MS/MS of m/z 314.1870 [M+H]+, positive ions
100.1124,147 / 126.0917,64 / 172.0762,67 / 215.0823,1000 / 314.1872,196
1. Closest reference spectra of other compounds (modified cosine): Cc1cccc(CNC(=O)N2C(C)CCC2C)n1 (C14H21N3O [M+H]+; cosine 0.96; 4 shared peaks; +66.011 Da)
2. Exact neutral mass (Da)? 313.1790
3. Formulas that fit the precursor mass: C12H29Cl2N5 (-0.9 ppm), C18H23N3O2 (+2.2 ppm), C14H29ClFNO3 (-7.3 ppm); 25 CHNOPSFCl formulas within 10 ppm
4. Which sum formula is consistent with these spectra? C18H23N3O2
5. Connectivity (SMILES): O=C(NCCc1coc(-c2ccccc2)n1)N1CCCCCC1
6. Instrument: Bruker timsTOF Pro 2
7. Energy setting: 20 eV
8. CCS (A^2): 173.3
